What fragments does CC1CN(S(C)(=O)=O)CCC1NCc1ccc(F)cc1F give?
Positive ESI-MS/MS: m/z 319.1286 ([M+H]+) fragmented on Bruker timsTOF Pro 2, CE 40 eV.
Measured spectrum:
96.0809 75 C6H10N+
98.0965 151 C6H12N+
127.0360 999 C7H5F2+
176.0742 45 C7H14NO2S+
CCS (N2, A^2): 165.6
